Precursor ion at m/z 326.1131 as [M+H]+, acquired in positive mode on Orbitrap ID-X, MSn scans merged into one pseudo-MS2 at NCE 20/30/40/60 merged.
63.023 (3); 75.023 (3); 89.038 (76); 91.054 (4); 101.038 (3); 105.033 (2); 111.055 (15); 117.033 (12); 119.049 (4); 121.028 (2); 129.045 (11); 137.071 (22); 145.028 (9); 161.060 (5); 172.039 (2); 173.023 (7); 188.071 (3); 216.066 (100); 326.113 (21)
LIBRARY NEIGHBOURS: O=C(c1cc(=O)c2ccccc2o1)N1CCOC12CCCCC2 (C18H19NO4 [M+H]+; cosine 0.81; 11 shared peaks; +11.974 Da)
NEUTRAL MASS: 325.1063
FORMULA: C17H15N3O4
GROUPS: amide; benzene ring
SMILES: Cc1ccc(=O)n(CCNC(=O)c2cc(=O)c3ccccc3o2)n1
